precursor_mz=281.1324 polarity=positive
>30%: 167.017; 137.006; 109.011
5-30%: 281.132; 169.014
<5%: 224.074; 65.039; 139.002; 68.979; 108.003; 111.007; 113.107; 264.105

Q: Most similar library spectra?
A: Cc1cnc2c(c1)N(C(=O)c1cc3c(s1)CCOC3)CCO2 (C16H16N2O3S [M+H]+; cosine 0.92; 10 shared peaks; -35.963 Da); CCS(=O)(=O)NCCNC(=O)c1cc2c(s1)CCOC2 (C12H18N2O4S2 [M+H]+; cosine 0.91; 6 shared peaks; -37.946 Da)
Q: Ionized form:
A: [M+H]+
Q: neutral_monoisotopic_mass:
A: 280.1245
Q: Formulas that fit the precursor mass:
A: C14H17F5 (+0.3 ppm), C14H20N2O2S (+2.1 ppm), C19H17FO (-4.4 ppm); 23 CHNOPSFCl formulas within 10 ppm
Q: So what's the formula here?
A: C14H20N2O2S
Q: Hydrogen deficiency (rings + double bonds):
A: 6
Q: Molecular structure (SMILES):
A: c1c(C(=O)N2CC(C)NC(C)C2)sc2c1COCC2
Q: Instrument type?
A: Bruker timsTOF Pro 2
Q: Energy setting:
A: 20/40/60 eV combined
Q: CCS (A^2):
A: 169.7
